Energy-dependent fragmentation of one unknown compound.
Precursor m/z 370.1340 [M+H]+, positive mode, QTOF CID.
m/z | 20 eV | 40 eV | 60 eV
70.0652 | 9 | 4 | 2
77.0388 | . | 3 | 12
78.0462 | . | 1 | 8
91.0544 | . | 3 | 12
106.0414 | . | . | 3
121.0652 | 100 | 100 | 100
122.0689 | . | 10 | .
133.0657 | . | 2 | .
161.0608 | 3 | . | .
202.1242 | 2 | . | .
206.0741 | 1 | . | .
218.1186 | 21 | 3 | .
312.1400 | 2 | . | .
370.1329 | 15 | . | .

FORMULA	C18H19N5O2S
SMILES	COc1ccc(CN(C(=O)Cn2nnc(-c3cccs3)n2)C2CC2)cc1
NAME	N-cyclopropyl-N-[(4-methoxyphenyl)methyl]-2-[5-(thiophen-2-yl)-2H-1,2,3,4-tetrazol-2-yl]acetamide
